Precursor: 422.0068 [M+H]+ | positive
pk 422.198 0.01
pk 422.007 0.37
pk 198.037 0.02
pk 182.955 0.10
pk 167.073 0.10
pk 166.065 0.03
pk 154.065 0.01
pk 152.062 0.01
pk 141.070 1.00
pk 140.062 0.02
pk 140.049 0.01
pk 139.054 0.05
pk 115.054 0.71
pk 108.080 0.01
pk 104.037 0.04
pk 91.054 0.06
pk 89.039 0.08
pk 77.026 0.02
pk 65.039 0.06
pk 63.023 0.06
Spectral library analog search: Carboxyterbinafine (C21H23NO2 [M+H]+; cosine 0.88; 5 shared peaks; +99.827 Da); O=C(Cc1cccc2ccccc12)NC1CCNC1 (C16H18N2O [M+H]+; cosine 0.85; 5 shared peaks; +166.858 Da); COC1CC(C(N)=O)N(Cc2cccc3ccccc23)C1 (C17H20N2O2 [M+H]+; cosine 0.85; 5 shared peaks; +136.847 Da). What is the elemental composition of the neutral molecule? C19H12BrN5S. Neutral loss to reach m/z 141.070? C8H4BrN5S. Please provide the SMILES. Brc1cncc(-c2nnc3sc(Cc4cccc5ccccc45)nn23)c1. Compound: 3-(5-bromo-3-pyridinyl)-6-(1-naphthylmethyl)[1,2,4]triazolo[3,4-b][1,3,4]thiadiazole. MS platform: Orbitrap ID-X, MSn scans merged into one pseudo-MS2. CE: NCE 20/40/45/60 merged.
